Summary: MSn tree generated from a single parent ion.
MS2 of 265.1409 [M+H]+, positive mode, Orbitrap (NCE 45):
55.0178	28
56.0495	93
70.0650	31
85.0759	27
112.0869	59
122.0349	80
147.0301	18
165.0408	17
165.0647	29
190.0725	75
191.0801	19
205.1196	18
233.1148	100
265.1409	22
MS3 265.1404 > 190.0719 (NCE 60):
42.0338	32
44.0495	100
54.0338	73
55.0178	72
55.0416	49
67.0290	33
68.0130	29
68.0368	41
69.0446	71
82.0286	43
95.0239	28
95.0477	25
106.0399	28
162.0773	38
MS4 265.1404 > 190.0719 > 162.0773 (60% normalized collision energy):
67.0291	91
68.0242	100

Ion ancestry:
C11H17N6O2+ -(C3H9NO)-> C8H8N5O+ -(CO)-> C7H8N5+
1. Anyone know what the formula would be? C11H16N6O2
2. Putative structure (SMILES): COCc1cc(=O)n2[nH]c(N3CCNCC3)nc2n1
